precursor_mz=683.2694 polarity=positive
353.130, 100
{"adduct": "[2M+Na]+", "formula": "C18H22N2O2S", "precursor_ion": "C36H44N4NaO4S2+", "instrument": "Bruker timsTOF Pro 2", "collision_energy": "60 eV", "ccs": "248.7"}
